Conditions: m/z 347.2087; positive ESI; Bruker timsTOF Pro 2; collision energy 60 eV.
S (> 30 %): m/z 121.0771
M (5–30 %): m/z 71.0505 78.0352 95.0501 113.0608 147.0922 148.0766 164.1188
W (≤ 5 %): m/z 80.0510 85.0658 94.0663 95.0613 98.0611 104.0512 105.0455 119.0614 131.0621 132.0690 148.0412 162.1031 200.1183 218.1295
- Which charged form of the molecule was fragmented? [M+H]+
- Best-fit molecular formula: C18H26N4O3
- 2D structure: O=C(CC1CCCO1)NCCC(=O)N1CCN(c2ccccn2)CC1
